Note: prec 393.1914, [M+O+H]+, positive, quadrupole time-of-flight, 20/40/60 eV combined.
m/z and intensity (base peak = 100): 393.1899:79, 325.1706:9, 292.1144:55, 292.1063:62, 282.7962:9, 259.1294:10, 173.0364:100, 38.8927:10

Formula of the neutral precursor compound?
C22H24N4O2
The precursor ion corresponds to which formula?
C22H25N4O3+
Q: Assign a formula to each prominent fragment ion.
292.1063 C17H14N3O2+, 173.0364 C9H5N2O2+
What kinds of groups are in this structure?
amide; tertiary amine; benzene ring; piperidine
Structure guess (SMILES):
O=C(NCc1ccccc1CN1CCCCC1)c1ccc(-c2nnco2)cc1
